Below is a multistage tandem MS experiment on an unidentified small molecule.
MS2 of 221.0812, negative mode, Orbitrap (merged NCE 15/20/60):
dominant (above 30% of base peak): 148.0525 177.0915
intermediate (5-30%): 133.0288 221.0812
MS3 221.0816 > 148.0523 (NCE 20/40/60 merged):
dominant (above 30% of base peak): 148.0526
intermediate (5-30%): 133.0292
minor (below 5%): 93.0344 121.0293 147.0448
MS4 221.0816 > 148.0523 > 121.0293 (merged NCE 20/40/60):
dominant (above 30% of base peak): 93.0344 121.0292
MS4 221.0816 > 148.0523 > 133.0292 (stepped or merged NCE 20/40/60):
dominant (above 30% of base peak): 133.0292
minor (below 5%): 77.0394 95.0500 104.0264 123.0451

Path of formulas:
C12H13O4- -(C3H5O2)-> C9H8O2- -(C2H3)-> C7H5O2-
C12H13O4- -(C3H5O2)-> C9H8O2- -(CH3)-> C8H5O2-
{"adduct": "[M-H]-", "formula": "C12H14O4", "smiles": "CCOc1ccc2c(c1)CC(C(=O)O)CO2"}
